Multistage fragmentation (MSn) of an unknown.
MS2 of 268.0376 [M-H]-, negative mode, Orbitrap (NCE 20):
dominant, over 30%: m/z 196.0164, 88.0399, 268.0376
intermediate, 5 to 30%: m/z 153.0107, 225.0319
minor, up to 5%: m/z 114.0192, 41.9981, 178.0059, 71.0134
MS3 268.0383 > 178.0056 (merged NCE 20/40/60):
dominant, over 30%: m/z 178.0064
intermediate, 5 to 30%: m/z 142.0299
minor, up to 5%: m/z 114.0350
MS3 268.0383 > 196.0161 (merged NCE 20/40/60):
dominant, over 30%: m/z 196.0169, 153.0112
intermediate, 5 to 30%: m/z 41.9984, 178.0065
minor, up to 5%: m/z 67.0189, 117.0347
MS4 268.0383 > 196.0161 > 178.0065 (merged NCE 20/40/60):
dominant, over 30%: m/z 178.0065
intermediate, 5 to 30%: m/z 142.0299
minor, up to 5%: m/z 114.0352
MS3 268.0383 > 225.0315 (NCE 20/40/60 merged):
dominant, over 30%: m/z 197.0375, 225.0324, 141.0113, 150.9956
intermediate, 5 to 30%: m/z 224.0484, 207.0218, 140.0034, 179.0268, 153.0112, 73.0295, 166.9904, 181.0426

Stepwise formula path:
C12H11ClNO4- -(C3H6O3)-> C9H5ClNO-
C12H11ClNO4- -(C3H4O2)-> C9H7ClNO2- -(H2O)-> C9H5ClNO-
C12H11ClNO4- -(CHNO)-> C11H10ClO3-
1. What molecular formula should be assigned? C12H12ClNO4
2. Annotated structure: O=C(O)CCNC(=O)C1Cc2cc(Cl)ccc2O1
3. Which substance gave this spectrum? 3-[(5-chloro-2,3-dihydro-1-benzofuran-2-yl)formamido]propanoic acid
